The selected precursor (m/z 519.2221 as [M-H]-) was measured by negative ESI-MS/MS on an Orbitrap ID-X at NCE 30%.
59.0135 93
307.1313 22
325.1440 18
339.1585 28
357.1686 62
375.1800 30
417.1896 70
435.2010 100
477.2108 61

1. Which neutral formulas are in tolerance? C17H42ClN8O2PS2 (-0.9 ppm), C25H29FN10S (+2.4 ppm), C27H36O10 (-2.8 ppm); 168 CHNOPSFCl formulas within 5 ppm
2. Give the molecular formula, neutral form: C27H36O10
3. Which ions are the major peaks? 435.2010 C23H31O8-; 417.1896 C23H29O7-; 59.0135 C2H3O2-
4. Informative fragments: 59.0135 = acetate or sugar cross-ring ion
5. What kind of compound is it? Hydroxysteroids
6. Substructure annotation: ester; phenol; alcohol; methoxy; benzene ring
7. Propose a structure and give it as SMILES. C(C)(=O)OC1CC(OC(C)=O)C(C)(C(=O)OC)C2C(OC(C)=O)C(O)c3cc(C(C)C)cc(O)c3C12C
